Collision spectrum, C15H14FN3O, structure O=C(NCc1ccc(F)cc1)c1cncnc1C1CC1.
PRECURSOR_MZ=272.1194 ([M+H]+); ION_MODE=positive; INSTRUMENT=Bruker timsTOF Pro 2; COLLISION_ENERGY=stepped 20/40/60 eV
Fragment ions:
mass:
83.0294 109.0454 119.0608 147.0557 148.0512 162.0665 272.1201
Rel. Int.:
0.17 1.00 0.07 0.06 0.23 0.09 0.84
ion:
- [C7H6F+] [C7H7N2+] [C8H7N2O+] [C7H6N3O+] [C8H8N3O+] [C15H15FN3O+]
